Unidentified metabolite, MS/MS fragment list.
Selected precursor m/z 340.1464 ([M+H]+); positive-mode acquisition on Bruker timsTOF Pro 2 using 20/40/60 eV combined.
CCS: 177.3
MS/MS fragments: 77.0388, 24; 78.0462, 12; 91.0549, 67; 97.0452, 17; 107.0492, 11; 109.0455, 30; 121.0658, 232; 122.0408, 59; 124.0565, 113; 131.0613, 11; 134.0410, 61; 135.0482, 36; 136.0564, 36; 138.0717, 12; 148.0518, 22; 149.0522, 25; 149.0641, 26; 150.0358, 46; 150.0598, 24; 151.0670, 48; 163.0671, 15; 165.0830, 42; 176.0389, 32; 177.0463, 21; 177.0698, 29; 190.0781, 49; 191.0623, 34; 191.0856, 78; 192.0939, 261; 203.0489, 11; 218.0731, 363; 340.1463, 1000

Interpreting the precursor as [M+H]+ gives M = 340.1464 - 1.0073, i.e. 339.1391 Da.
Formula: C19H18FN3O2, +2.4 ppm, RDBE 12 (one of 51 candidates at 10 ppm).
My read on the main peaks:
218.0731 C11H9FN3O+, loss of C8H10O
192.0939 C10H11FN3+, loss of C9H8O2
190.0781 C10H9FN3+, loss of C9H10O2
Fragment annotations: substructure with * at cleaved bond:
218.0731 *C(=O)Nc1c(-c2ccc(F)cc2)ncn1C
192.0939 *Nc1c(-c2ccc(F)cc2)ncn1C
190.0781 *Nc1c(-c2ccc(F)cc2)ncn1C
Candidate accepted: COc1cccc(CC(=O)Nc2c(-c3ccc(F)cc3)ncn2C)c1, C19H18FN3O2.
